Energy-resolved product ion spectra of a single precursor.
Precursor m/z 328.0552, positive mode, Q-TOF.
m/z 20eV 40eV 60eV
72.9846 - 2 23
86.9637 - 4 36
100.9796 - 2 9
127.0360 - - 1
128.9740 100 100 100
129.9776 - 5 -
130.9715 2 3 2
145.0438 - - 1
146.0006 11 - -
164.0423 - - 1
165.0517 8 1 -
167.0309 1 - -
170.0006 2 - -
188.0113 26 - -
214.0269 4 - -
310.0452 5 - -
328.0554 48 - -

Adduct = [M+H]+
Fragments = 188.0113 C7H7ClNO3+, 146.0006 C5H5ClNO2+, 128.9740 C5H2ClO2+, 72.9846 C3H2Cl+
Formula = C15H12ClF2NO3
Smiles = O=C(c1ccoc1Cl)N1CC(O)CC1c1ccc(F)c(F)c1
